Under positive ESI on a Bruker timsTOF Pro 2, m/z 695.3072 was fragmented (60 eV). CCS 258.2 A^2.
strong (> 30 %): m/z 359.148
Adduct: [2M+Na]+
Formula: C19H20N4O2
Precursor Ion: C38H40N8NaO4+
